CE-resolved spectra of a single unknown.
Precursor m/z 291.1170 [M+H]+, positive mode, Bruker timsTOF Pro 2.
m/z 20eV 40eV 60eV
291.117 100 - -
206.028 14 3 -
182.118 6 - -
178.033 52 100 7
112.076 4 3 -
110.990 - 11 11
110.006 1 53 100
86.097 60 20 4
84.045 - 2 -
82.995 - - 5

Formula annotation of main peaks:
206.028 C10H8NO2S+, 178.033 C9H8NOS+, 86.097 C5H12N+
What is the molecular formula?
C15H18N2O2S
SMILES:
CCN(C(=O)Cc1nc(-c2ccsc2)oc1C)C1CC1
